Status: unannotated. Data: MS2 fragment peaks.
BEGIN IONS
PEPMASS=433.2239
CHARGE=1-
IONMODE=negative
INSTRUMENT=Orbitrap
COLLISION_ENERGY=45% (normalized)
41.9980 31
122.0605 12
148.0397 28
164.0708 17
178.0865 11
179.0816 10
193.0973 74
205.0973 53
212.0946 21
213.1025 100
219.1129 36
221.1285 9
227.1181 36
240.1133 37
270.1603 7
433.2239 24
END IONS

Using [M-H]-, the arithmetic 433.2239 + 1.0073 gives 434.2312 Da for M.
Mass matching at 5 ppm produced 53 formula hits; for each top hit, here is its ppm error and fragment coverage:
C19H31N8O2P +1.0 ppm, 100%
C25H30N4O3 -1.4 ppm, 100%
C18H27FN10O2 +2.1 ppm, 100%
Fragment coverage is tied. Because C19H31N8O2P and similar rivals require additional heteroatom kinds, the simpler C25H30N4O3 is chosen (-1.4 ppm; RDBE 13).
How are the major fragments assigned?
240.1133 C14H14N3O-, loss of C11H15NO2
227.1181 C14H15N2O-, loss of C11H14N2O2
219.1129 C12H15N2O2-, loss of C13H14N2O
213.1025 C13H13N2O-, loss of C12H16N2O2
212.0946 C13H12N2O-, loss of C12H17N2O2
205.0973 C11H13N2O2-, loss of C14H16N2O
193.0973 C10H13N2O2-, loss of C15H16N2O
148.0397 C8H6NO2-, loss of C17H23N3O
41.9980 CNO-, loss of C24H29N3O2; cyanate
Bond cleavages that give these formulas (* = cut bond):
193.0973 *N(*)CC(=O)NCc1cccc(OC)c1
148.0397 *Oc1cccc(CNC(*)=O)c1
The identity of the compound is COc1cccc(CNC(=O)CN2CCC3(CC2)N=C(c2ccc(C)c(C)c2)C(=O)N3)c1, formula C25H30N4O3.
